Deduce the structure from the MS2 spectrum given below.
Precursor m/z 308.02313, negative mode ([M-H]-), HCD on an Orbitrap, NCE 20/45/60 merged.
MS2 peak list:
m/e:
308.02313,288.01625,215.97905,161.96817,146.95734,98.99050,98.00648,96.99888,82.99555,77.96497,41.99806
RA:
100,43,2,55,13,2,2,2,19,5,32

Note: [M-H]- assumed; M = 308.02313 + 1.0073 = 309.0304 Da.
Got 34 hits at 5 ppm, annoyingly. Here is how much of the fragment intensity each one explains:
C11H13F2NO3S2 -0.3 ppm, 100%
C8H11F4NO5S +3.2 ppm, 99%
C14H12FNO2S2 +3.4 ppm, 99%
Note: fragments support C11H13F2NO3S2 best. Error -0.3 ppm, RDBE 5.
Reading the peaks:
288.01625 C11H11FNO3S2-, loss of hydrogen fluoride (FH)
161.96817 C4H4NO2S2-, loss of C7H8F2O
146.95734 C4H3O2S2-, loss of C7H9F2NO
82.99555 C4H3S-, loss of C7H9F2NO3S
41.99806 CNO-, loss of C10H12F2O2S2; cyanate
Fragments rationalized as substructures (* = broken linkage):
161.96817 *NS(=O)(=O)c1ccsc1
146.95734 *S(=O)(=O)c1ccsc1
82.99555 *c1ccsc1
Best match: O=C(NS(=O)(=O)c1ccsc1)C1CCCC(F)(F)C1 [C11H13F2NO3S2]
